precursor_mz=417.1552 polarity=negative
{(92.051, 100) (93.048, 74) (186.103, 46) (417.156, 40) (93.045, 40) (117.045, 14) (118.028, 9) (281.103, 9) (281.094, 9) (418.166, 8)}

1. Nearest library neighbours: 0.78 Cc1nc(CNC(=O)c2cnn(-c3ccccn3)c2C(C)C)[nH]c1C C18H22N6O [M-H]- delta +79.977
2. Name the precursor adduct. [M-H]-
3. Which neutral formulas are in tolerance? C20H28F2O5S (-0.2 ppm), C21H21F3N4O2 (+2.0 ppm), C14H32FN4O3PS2 (-3.0 ppm), C20H31FO4S2 (-5.5 ppm), C21H27N2O5P (-7.8 ppm); 160 CHNOPSFCl formulas within 10 ppm
4. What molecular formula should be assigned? C21H21F3N4O2
5. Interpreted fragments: 186.103 C11H12N3-, 118.028 C7H4NO-, 117.045 C7H5N2-, 92.051 C6H6N-
6. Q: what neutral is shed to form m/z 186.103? C10H8F3NO2
7. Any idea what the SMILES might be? CC(C)c1c(C(=O)NCc2cccc(OCC(F)(F)F)c2)cnn1-c1ccccn1
8. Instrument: Bruker timsTOF Pro 2
9. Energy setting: stepped 20/40/60 eV
10. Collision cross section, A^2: 203.5
